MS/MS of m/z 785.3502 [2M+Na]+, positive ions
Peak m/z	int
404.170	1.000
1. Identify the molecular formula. C20H23N5O3
2. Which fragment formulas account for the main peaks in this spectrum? 404.170 C20H23N5NaO3+
3. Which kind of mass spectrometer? Bruker timsTOF Pro 2
4. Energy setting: 60 eV
5. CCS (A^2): 259.6
